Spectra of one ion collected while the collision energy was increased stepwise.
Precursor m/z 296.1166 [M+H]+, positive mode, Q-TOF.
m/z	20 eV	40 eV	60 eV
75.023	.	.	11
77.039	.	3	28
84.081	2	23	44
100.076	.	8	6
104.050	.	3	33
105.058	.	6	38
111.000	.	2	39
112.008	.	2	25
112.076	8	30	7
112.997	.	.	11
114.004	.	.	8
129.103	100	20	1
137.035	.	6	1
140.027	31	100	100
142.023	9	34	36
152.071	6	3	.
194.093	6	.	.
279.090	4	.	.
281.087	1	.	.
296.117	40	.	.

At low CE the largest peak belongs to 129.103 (C6H13N2O+); by high CE, 140.027 (C7H7ClN+) is largest.
Q: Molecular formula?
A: C14H18ClN3O2
Q: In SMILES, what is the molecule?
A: NC(=O)C1CCCN(C(=O)CNc2ccc(Cl)cc2)C1
